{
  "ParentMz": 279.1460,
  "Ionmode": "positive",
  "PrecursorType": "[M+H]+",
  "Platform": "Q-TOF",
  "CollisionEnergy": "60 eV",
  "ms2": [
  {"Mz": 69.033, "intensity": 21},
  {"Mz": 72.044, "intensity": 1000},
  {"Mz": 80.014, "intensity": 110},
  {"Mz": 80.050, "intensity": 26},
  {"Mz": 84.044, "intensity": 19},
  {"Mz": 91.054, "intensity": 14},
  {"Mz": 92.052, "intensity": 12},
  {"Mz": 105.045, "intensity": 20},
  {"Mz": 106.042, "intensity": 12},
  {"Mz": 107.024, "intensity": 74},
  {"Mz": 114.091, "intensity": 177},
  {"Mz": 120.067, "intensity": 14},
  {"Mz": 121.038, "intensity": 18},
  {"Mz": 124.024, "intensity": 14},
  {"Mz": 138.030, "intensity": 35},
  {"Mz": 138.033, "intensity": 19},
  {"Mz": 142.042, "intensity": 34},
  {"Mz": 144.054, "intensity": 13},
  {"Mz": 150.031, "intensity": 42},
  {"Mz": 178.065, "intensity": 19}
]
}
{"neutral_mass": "278.1379", "fragments": "150.031 C6H4N3O2+; 138.030 C5H4N3O2+; 114.091 C6H12NO+; 107.024 C5H3N2O+; 72.044 C3H6NO+", "formula": "C13H18N4O3", "rdbe": "7", "smiles": "CCn1cc(C#N)c(=O)n(CCCC(=O)N(C)C)c1=O", "name": "4-(5-cyano-3-ethyl-2,6-dioxo-1,2,3,6-tetrahydropyrimidin-1-yl)-N,N-dimethylbutanamide"}
